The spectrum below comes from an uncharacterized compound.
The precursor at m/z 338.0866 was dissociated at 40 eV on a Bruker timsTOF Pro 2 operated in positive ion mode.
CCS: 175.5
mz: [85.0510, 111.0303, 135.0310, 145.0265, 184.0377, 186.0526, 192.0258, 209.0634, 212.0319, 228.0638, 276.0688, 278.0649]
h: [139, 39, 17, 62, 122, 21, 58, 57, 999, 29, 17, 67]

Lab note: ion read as [M+H]+, so M = 338.0866 - 1.0073 = 337.0793 Da.
Formula: C14H10F3N5O2, +2.0 ppm, RDBE 11 (one of 84 candidates at 10 ppm).
Annotated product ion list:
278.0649 C12H7F3N5+, loss of C2H4O2
212.0319 C10H5F3NO+, loss of C4H6N4O
184.0377 C9H5F3N+, loss of C5H6N4O2
145.0265 C7H4F3+, loss of C7H7N5O2
85.0510 C2H5N4+, loss of C12H6F3NO2
Each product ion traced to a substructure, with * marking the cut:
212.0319 *c1onc(-c2ccc(C(F)(F)F)cc2)c1*
145.0265 *c1ccc(C(F)(F)F)cc1
85.0510 *Nc1nnc[nH]1
Structure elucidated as Cc1onc(-c2ccc(C(F)(F)F)cc2)c1C(=O)Nc1nnc[nH]1; its formula is C14H10F3N5O2.
